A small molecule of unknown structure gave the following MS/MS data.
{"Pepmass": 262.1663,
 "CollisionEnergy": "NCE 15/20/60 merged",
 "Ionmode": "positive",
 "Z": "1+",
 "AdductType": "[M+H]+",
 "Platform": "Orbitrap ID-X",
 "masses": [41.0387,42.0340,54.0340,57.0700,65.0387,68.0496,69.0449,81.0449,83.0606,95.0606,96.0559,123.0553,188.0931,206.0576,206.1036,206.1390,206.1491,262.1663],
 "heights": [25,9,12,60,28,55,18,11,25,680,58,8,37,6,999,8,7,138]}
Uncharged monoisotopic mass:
261.1590
Formula, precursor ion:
C13H20N5O+
Top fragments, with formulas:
206.1036 C9H12N5O+, 188.0931 C9H10N5+, 96.0559 C4H6N3+, 95.0606 C5H7N2+, 57.0700 C4H9+
Assignment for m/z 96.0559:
C4H6N3+
Neutral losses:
C4H8 (butene) to 206.1036
Do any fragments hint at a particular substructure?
57.0700 = butyl cation
Molecular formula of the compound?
C13H19N5O
How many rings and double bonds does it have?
7
Which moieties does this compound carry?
amide, pyrazole
Structure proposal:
n1cc(NC(=O)Cn2cc(C)cn2)cn1C(C)(C)C
